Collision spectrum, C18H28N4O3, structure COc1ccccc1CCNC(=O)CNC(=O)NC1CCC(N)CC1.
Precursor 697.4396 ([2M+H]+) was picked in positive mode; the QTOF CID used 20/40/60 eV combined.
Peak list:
[
135.079/0.05
141.104/0.05
152.107/0.11
209.129/1.00
349.224/0.36
]
